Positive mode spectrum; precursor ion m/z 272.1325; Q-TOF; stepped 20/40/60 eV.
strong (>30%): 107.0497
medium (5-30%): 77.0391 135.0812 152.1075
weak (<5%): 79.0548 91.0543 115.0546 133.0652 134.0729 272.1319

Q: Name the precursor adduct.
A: [M+H]+
Q: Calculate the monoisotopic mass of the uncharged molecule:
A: 271.1242
Q: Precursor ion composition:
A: C13H22NO3S+
Q: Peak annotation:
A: 152.1075 C9H14NO+; 135.0812 C9H11O+; 107.0497 C7H7O+; 79.0548 C6H7+; 77.0391 C6H5+
Q: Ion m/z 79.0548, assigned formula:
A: C6H7+
Q: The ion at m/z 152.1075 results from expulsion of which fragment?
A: C4H8O2S
Q: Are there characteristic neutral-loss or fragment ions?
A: 107.0497 = hydroxybenzyl, 77.0391 = phenyl
Q: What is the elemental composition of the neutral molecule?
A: C13H21NO3S
Q: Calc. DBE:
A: 4
Q: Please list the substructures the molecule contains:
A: phenol, sulfonamide, benzene ring
Q: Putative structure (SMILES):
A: CCCCS(=O)(=O)NCCCc1ccc(O)cc1
Q: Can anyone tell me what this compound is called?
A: N-[3-(4-hydroxyphenyl)propyl]butane-1-sulfonamide
